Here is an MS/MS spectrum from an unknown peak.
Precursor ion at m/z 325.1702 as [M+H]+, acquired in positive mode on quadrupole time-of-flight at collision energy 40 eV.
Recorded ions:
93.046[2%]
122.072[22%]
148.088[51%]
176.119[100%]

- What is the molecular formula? C15H24N4O2S
- Which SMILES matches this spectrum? Cc1ccnc(N2CCCC(S(=O)(=O)NC3CCCC3)C2)n1
